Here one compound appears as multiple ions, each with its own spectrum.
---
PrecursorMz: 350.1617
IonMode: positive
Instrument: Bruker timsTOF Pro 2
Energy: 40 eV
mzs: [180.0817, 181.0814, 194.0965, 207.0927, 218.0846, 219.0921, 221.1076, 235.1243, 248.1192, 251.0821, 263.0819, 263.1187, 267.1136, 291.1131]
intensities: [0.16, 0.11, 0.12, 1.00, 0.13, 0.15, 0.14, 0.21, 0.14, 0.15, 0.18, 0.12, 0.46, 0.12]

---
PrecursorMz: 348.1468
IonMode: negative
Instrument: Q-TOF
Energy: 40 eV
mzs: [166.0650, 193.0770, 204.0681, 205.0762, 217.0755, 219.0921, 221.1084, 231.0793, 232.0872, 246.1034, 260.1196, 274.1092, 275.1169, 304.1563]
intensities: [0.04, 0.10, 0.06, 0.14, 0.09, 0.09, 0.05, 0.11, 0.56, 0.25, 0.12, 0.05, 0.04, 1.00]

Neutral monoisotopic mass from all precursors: 349.1544 from 350.1617 as [M+H]+; 349.1541 from 348.1468 as [M-H]-.
Question: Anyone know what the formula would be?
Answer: C19H19N5O2
Question: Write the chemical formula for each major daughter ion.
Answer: from the [M-H]- precursor, 304.1563 C18H18N5-; 246.1034 C16H12N3-; 232.0872 C15H10N3-; 205.0762 C14H9N2-; 193.0770 C13H9N2-
Question: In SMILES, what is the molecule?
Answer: CCN1CC(=Cc2cnnn2C)c2nc3ccccc3c(C(=O)O)c2C1
